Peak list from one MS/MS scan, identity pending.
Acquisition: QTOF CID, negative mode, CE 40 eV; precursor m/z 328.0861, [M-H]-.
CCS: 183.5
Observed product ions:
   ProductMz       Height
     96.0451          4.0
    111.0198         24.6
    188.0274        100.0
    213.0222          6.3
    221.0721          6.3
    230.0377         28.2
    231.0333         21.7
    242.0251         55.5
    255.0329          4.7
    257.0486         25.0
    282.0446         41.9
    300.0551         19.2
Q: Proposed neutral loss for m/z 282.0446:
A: C2H6O
Q: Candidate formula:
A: C17H16ClN3O2
Q: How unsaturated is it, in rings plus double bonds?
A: 11
Q: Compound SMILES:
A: NC(=O)C1(NC(=O)c2cncc(-c3ccc(Cl)cc3)c2)CCC1
